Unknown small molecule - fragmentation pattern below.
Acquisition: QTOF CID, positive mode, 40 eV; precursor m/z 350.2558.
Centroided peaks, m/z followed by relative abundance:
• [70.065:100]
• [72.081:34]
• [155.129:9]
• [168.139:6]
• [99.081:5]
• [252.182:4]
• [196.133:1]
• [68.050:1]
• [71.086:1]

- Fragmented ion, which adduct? [M+H]+
- Best-matching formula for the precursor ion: C18H32N5O2+
- Fragment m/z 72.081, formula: C4H10N+
- Which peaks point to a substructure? 70.065 = pyrrolinium (proline/pyrrolidine immonium)
- So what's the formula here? C18H31N5O2
- rdbe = 6
- What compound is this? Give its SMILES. CN(C)CCn1ccc(NC(=O)C2CCCN2C(=O)CC(C)(C)C)n1
